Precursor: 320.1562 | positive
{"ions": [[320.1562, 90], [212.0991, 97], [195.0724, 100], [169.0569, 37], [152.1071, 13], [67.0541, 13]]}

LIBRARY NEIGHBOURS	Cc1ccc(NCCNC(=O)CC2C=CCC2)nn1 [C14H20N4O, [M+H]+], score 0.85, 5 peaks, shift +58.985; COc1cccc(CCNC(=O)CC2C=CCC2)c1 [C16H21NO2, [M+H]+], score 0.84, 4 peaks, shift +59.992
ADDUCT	[M+H]+
CANDIDATE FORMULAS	C14H26ClN3OS (+1.3 ppm), C20H18FN3 (+1.4 ppm), C17H19F2N3O (-2.2 ppm), C19H23ClFN (-4.3 ppm), C11H24ClF2N3O3 (+4.7 ppm); 14 CHNOPSFCl formulas within 5 ppm
FORMULA	C17H19F2N3O
RDBE	9
SMILES	CC(NC(=O)CC1C=CCC1)c1nc2ccccc2n1C(F)F
INSTRUMENT	Orbitrap ID-X
COLLISION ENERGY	20% (normalized)
